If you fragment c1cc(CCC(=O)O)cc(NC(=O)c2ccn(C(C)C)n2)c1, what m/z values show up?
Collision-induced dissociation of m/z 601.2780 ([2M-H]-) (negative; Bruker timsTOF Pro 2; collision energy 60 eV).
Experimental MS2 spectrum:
109.0767(18) <C6H9N2->
120.0816(9) <C8H10N->
190.0512(18) <C10H8NO3->
214.0984(14) <C12H12N3O->
254.1301(57) <C15H16N3O->
256.1468(23) <C15H18N3O->
300.1359(100) <C16H18N3O3->
